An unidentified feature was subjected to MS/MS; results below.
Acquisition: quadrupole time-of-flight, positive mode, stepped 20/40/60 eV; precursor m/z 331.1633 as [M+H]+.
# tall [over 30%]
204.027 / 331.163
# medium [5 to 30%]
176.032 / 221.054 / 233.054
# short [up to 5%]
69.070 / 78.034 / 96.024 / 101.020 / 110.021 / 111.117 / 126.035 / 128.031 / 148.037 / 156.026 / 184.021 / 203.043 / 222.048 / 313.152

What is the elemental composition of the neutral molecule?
C16H21F3N2O2
What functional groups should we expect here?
amide, pyridine, piperidine, trifluoromethyl
Proposed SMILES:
CC1CC(C)C(C)N(C(=O)c2cccn(CC(F)(F)F)c2=O)C1
